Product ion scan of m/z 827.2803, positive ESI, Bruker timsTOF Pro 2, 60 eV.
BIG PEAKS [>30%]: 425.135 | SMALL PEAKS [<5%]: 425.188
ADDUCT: [2M+Na]+
NEUTRAL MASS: 402.1459
FORMULA: C20H23ClN4O3
RDBE: 11
